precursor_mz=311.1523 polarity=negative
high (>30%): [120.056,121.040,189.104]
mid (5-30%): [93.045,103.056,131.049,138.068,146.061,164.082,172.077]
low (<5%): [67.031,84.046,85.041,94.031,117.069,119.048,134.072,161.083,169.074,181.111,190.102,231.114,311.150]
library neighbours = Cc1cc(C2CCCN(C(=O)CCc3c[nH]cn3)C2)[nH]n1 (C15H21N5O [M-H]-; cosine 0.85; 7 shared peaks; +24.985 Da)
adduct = [M-H]-
candidate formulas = C12H23F3N4S (+0.1 ppm), C17H20N4O2 (+3.0 ppm), C12H21ClN8 (+5.8 ppm), C12H18F2N8 (-8.6 ppm); 31 CHNOPSFCl formulas within 10 ppm
formula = C17H20N4O2
rdbe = 10
smiles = O=C1CC(c2ccccc2)N(C(=O)CCc2c[nH]cn2)CCN1
name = 1-[3-(1H-imidazol-4-yl)propanoyl]-7-phenyl-1,4-diazepan-5-one
instrument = Bruker timsTOF Pro 2
collision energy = 40 eV
ccs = 173.5
